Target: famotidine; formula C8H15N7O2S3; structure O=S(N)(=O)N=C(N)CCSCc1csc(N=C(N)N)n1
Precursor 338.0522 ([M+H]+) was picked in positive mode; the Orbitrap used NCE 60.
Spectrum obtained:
up to 5%:
70.995 [C3H3S+]	102.012 [C2H4N3S+]	156.046 [C5H8N4S+]	172.000 [C5H6N3S2+]
5 to 30%:
54.034 [C3H4N+]	147.005	189.026 [C5H9N4S2+]
over 30%:
71.060 [C3H7N2+]	113.017 [C4H5N2S+]	138.012 [C5H4N3S+]	155.039 [C5H7N4S+]
